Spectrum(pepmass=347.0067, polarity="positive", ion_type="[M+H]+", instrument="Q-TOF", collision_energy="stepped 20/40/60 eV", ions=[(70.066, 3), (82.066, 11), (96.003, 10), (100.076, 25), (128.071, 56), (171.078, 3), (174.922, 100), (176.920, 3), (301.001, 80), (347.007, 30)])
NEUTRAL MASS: 345.9987
PRECURSOR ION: C12H16BrN2O3S+
FORMULA: C12H15BrN2O3S
RDBE: 6
SMILES: O=C(CN1CCCC1C(=O)O)NCc1cc(Br)cs1
